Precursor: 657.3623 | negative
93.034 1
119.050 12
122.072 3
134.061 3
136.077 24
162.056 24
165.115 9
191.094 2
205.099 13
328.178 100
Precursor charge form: [2M-H]-. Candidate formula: C17H23N5O2. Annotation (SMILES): CC(NC(=O)NC(C)c1nnc2n1CCCC2)c1cccc(O)c1. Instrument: Bruker timsTOF Pro 2. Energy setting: 60 eV. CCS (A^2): 237.6.
